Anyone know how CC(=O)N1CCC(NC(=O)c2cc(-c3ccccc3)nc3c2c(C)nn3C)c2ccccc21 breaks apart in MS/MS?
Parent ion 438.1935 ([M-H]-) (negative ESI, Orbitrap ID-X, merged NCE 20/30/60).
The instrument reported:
strong (>30%): 41.9981 [CNO-] 265.1088 [C15H13N4O-] 438.1936 [C26H24N5O2-]
medium (5-30%): 207.0795 [C13H9N3-] 222.1032 [C14H12N3-] 396.1827 [C24H22N5O-]
weak (<5%): 307.1197
